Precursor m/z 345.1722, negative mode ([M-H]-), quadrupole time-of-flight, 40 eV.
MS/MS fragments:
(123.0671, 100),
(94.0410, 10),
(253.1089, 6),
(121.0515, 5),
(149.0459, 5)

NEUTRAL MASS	346.1794
FORMULA	C21H22N4O
RDBE	13
SMILES	Nc1ccnc(CNC(=O)C(Cc2ccccc2)Cc2ccccc2)n1
NAME	N-[(4-aminopyrimidin-2-yl)methyl]-2-benzyl-3-phenylpropanamide
